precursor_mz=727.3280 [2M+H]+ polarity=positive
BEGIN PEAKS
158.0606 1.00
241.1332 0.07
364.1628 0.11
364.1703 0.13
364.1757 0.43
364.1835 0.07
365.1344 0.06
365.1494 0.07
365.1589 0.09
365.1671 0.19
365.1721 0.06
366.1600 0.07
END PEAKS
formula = C18H25N3O3S
smiles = CCS(=O)(=O)N(C)C1CCN(C(=O)c2cccc3c2ccn3C)CC1
name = N-methyl-N-[1-(1-methyl-1H-indole-4-carbonyl)piperidin-4-yl]ethane-1-sulfonamide
instrument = Bruker timsTOF Pro 2
collision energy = 40 eV
ccs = 268.6
